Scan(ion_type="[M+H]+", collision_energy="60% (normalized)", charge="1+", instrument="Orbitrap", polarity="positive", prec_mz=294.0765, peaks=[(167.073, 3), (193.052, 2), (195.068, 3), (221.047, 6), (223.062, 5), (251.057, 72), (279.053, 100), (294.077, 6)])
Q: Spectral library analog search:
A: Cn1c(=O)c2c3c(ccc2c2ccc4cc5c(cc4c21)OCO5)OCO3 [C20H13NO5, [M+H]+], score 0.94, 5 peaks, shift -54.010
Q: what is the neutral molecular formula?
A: C17H11NO4
Q: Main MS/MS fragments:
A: 279.053 C16H9NO4+, 251.057 C15H9NO3+, 223.062 C14H9NO2+, 221.047 C14H7NO2+
Q: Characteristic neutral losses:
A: CH3 (a methyl radical) to 279.053
Q: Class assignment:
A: Alkaloids and derivatives / Aristolactams
Q: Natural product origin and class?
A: Alkaloids / Tyrosine alkaloids / Aporphine alkaloids
Q: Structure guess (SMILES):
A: COc1cccc2c1cc1c3c(cc4c(c32)OCO4)C(=O)N1
Q: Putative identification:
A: Aristololactam
Q: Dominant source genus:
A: Aristolochia
